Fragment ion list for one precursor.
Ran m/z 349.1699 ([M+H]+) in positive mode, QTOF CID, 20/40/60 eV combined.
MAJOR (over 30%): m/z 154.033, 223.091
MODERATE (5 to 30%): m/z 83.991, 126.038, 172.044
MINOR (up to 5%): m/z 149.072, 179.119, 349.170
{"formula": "C17H24N4O2S", "groups": "amide; methoxy; pyrrolidine; pyrazole; thiazole", "smiles": "C(C)(C)c1nc(C(=O)N2CCCC2c2c(C)nn(C)c2OC)cs1"}
